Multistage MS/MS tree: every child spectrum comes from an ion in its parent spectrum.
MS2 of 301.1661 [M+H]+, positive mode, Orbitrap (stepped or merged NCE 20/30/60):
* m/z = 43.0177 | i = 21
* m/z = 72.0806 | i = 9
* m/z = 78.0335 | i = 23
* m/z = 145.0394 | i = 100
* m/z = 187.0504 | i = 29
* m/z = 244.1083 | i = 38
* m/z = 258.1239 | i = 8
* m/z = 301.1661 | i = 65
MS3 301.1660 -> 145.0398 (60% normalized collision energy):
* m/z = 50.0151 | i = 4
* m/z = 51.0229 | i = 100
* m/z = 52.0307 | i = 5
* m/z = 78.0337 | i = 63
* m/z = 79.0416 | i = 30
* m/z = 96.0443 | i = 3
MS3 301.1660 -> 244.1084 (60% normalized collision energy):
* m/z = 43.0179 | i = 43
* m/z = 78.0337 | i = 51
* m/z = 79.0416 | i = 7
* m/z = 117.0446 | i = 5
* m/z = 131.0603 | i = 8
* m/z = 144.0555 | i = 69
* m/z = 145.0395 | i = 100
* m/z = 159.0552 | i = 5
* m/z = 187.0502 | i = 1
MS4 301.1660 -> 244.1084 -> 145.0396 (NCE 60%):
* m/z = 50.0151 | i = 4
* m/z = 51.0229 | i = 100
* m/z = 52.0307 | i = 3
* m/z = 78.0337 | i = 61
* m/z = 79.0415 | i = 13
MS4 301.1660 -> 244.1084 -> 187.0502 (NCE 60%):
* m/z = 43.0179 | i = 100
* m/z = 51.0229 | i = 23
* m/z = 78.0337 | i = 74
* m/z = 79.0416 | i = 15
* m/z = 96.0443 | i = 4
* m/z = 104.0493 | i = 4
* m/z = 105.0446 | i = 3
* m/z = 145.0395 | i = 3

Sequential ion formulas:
C16H21N4O2+ -(C8H16N2O)-> C8H5N2O+
C16H21N4O2+ -(C3H7N)-> C13H14N3O2+ -(C5H9NO)-> C8H5N2O+
C16H21N4O2+ -(C3H7N)-> C13H14N3O2+ -(C3H7N)-> C10H7N2O2+
Formula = C16H20N4O2
Smiles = Cc1onc(-c2cccnc2)c1C(=O)N1CCCN(C)CC1
